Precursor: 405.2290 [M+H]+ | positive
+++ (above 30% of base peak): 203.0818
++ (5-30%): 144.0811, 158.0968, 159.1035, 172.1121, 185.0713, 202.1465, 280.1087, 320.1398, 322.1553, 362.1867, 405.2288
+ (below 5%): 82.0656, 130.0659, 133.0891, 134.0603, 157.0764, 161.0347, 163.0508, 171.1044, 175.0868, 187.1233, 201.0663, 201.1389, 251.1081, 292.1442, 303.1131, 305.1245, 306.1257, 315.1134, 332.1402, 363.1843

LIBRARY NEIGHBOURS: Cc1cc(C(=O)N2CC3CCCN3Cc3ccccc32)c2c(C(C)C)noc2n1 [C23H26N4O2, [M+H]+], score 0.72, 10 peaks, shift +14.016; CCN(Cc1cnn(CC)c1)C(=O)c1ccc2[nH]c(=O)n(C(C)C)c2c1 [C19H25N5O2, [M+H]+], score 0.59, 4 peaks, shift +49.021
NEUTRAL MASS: 404.2212
CANDIDATE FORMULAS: C24H28N4O2 (+1.2 ppm), C24H36OS2 (+2.4 ppm), C13H34Cl2N8O2 (+8.8 ppm), C12H34ClN8O3P (+9.2 ppm); 77 CHNOPSFCl formulas within 10 ppm
FORMULA: C24H28N4O2
RDBE: 13
SMILES: Cc1ccc2c(c1)C1CN(C)CCC1N2C(=O)c1cc(C)nc2onc(C(C)C)c12
INSTRUMENT: Bruker timsTOF Pro 2
COLLISION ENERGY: 40 eV
CCS: 203.6
